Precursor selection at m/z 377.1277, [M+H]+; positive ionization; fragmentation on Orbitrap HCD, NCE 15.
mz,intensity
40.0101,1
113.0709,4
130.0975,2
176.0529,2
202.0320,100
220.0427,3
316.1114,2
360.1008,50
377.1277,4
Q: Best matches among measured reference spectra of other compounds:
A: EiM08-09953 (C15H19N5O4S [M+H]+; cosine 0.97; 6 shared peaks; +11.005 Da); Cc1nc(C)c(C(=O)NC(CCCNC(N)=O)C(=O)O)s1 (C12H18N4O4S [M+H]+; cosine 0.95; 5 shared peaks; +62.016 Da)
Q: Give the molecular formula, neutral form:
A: C17H20N4O4S
Q: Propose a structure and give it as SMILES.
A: Cc1nc(-c2ccccc2)sc1C(=O)NC(CCCNC(N)=O)C(=O)O
Q: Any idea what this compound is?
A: EiM08-03954
